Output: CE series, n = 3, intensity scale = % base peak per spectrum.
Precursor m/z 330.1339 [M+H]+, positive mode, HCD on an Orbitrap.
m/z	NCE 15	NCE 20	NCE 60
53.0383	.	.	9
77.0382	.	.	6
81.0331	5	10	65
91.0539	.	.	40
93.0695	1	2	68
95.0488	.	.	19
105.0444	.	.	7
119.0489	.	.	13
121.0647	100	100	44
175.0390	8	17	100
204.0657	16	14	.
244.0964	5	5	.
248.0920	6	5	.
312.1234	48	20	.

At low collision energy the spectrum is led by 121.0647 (C8H9O+); at high energy, 175.0390 (C10H7O3+) takes over.
Formula	C18H19NO5
Smiles	COc1cccc2cc(C(=O)NCC(C)(O)Cc3ccco3)oc12
